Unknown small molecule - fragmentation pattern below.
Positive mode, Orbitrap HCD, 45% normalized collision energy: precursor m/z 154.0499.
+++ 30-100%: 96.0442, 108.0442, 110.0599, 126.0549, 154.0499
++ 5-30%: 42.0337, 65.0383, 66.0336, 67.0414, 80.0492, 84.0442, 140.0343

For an [M+H]+ ion, the uncharged species has mass 154.0499 - 1.0073 = 153.0426 Da.
How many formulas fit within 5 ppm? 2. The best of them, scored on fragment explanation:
C7H7NO3 +0.2 ppm, 100%
C5H9F2NS +1.6 ppm, 18%
Since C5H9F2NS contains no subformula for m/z 110.0599, and C7H7NO3 yields C6H8NO+, the latter is preferred.
The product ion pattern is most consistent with C7H7NO3 (mass error +0.2 ppm, RDBE 5).
Candidate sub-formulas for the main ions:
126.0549 C6H8NO2+, loss of carbon monoxide (CO)
110.0599 C6H8NO+, loss of carbon dioxide (CO2)
108.0442 C6H6NO+, loss of formic acid (or H2O + CO) (CH2O2)
96.0442 C5H6NO+, loss of C2H2O2
67.0414 C4H5N+, loss of C3H3O3
Substructure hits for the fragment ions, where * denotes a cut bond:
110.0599 *c1ccn(C)c(=O)c1
108.0442 *c1ccn(C)c(=O)c1
96.0442 *c1ccn(*)c(=O)c1
Here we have 1-methyl-2-oxo-1,2-dihydropyridine-4-carboxylic acid, C7H7NO3, whose SMILES is Cn1ccc(C(=O)O)cc1=O.
